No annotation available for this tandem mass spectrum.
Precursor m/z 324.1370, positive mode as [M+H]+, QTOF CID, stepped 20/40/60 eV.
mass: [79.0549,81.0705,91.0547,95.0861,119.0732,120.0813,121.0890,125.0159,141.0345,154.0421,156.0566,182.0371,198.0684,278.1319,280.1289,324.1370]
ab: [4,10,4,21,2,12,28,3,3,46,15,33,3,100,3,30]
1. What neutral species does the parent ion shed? CH2O2 (formic acid (or H2O + CO)) to 278.1319
2. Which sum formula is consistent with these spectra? C17H22ClNO3
3. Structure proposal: Cc1ccc(N(C)C(=O)CC2CCC(C(=O)O)CC2)cc1Cl
